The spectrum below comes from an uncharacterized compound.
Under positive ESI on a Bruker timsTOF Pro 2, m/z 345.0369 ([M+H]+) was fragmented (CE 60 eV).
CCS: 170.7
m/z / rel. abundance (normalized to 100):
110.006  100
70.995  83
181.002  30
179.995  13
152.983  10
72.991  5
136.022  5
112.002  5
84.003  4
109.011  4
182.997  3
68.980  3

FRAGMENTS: 179.995 C8H6NS2+, 84.003 C4H4S+, 68.980 C3HS+
FORMULA: C16H12N2O3S2
RDBE: 12
GROUPS: lactam, benzene ring, thiophene, thiazole
NAME: 5-{[2-(thiophen-2-yl)-1,3-thiazol-4-yl]methoxy}-3,4-dihydro-2H-1,4-benzoxazin-3-one
SMILES: O=C1COc2cccc(OCc3csc(-c4cccs4)n3)c2N1
